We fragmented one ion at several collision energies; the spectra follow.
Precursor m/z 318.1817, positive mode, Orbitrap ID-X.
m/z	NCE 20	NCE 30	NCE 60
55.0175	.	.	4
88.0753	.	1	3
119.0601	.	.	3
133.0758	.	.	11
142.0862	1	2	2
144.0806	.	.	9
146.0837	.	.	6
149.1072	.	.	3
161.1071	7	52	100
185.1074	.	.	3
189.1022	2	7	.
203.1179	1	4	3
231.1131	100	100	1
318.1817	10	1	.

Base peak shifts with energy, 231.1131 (C13H15N2O2+) first, then 161.1071 (C10H13N2+) at the top of the ramp.
{"adduct": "[M+H]+", "fragments": "231.1131 C13H15N2O2+; 161.1071 C10H13N2+; 133.0758 C8H9N2+", "formula": "C17H23N3O3", "smiles": "CC1(C)Nc2ccccc2N(CCC(=O)N2CCOCC2)C1=O"}
